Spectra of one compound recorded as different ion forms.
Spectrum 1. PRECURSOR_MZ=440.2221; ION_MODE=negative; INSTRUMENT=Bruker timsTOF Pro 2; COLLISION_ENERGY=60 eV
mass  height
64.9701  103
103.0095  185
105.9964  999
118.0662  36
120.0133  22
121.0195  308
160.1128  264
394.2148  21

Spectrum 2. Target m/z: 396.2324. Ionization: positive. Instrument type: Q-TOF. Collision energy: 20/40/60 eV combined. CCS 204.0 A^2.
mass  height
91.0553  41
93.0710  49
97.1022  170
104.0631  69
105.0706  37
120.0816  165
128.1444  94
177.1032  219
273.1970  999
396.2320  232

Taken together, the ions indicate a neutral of 395.2239 from 440.2221 as [M+HCOO]-, 395.2251 from 396.2324 as [M+H]+.
Q: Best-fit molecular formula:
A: C20H33N3O3S
Q: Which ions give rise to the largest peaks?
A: from the [M+HCOO]- precursor, 121.0195 C3H7NO2S-, 118.0662 C8H8N-, 105.9964 C2H4NO2S-, 103.0095 C3H5NOS-, 64.9701 HO2S-
Q: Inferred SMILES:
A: C(NC(=O)N(C)C1CCC(C)CC1)c1ccc(CS(=O)(=O)NC(C)C)cc1
